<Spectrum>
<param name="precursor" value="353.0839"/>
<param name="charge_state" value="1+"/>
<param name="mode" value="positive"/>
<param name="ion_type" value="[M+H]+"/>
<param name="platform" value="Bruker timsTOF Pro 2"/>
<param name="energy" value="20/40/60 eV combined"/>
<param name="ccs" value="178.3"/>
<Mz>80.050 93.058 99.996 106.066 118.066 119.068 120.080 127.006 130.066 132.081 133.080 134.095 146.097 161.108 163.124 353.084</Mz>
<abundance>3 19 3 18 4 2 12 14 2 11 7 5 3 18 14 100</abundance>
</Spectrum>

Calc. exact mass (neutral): 352.0761. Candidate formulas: C15H17ClN4O2S (+1.6 ppm), C11H22ClFO7S (+2.1 ppm), C20H14ClFN2O (-3.5 ppm), C12H17FN2O7S (+7.3 ppm); 131 CHNOPSFCl formulas within 10 ppm. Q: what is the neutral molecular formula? C15H17ClN4O2S. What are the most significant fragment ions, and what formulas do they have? 163.124 C10H15N2+, 161.108 C10H13N2+, 127.006 C5H4ClN2+, 106.066 C7H8N+, 93.058 C6H7N+. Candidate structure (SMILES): Nc1ncc(Cl)cc1S(=O)(=O)N1CCC(Cc2ccncc2)C1.
